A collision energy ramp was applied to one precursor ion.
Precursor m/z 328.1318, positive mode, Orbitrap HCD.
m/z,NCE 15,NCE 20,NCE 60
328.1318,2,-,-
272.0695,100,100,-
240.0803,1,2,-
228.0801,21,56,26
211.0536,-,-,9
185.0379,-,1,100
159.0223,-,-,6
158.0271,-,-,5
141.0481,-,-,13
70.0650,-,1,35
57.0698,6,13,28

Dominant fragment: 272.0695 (C10H14N3O4S+) at low energy, 185.0379 (C7H9N2O2S+) at high energy.
Q: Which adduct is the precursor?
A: [M+H]+
Q: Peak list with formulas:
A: 272.0695 C10H14N3O4S+; 228.0801 C9H14N3O2S+; 185.0379 C7H9N2O2S+; 141.0481 C6H9N2S+; 70.0650 C4H8N+; 57.0698 C4H9+
Q: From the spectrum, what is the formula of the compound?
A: C14H21N3O4S
Q: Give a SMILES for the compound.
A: Cc1nc(N2CCN(C(=O)OC(C)(C)C)CC2)sc1C(=O)O
